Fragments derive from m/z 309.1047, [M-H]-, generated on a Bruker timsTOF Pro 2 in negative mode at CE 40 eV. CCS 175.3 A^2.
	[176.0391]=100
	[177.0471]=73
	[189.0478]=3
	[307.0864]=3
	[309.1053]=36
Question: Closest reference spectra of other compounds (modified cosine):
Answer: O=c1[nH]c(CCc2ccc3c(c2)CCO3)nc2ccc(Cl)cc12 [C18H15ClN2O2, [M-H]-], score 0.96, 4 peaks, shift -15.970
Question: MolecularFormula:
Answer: C18H15FN2O2
Question: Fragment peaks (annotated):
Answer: 189.0478 C10H6FN2O-; 177.0471 C9H6FN2O-; 176.0391 C9H5FN2O-
Question: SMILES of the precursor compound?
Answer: O=c1[nH]c(CCc2ccc3c(c2)CCO3)nc2cc(F)ccc12
Question: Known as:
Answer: 2-[2-(2,3-dihydro-1-benzofuran-5-yl)ethyl]-7-fluoro-3,4-dihydroquinazolin-4-one
